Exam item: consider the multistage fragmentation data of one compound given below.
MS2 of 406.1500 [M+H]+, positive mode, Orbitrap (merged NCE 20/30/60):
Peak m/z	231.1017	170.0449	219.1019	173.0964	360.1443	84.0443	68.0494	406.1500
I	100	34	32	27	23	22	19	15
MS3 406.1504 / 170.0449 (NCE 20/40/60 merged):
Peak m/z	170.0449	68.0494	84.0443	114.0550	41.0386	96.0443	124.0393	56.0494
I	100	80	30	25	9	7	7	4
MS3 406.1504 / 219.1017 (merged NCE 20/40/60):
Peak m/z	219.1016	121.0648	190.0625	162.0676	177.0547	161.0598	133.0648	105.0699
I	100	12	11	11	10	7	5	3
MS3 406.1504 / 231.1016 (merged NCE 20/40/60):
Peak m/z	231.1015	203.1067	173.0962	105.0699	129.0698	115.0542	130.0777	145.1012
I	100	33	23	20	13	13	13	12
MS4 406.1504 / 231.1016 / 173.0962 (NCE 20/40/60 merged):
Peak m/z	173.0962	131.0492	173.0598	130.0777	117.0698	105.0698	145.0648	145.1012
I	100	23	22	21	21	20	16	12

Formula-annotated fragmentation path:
C20H24NO8+, minus C13H16O4 gives C7H8NO4+
C20H24NO8+, minus C7H9NO5 gives C13H15O3+
C20H24NO8+, minus C6H9NO5 gives C14H15O3+, minus C2H2O2 gives C12H13O+
What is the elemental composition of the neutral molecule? C20H23NO8
2D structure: CCCc1cc(=O)oc2c(C)c(OCC(=O)NC(CCC(=O)O)C(=O)O)ccc12
Can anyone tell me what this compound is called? EiM07-16914
